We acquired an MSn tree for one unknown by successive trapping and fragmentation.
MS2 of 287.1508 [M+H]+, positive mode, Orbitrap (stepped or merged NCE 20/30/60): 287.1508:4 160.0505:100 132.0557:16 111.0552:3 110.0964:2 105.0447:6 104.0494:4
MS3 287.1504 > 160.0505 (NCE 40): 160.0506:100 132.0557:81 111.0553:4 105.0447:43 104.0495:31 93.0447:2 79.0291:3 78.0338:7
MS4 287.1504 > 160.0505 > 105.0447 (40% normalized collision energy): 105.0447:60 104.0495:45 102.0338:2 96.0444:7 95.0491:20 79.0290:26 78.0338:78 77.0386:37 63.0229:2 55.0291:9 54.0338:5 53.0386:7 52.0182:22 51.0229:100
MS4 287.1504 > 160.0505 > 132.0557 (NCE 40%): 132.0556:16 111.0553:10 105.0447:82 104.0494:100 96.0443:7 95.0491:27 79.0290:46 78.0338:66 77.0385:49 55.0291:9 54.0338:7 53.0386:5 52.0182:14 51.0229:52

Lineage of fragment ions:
C15H19N4O2+ -(C7H13NO)-> C8H6N3O+ -(C2HNO)-> C6H5N2+
C15H19N4O2+ -(C7H13NO)-> C8H6N3O+ -(CO)-> C7H6N3+
1. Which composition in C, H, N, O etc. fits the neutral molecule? C15H18N4O2
2. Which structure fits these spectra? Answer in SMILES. CC1(C)OCC2CC21NC(=O)c1cnn2ccc(N)cc12
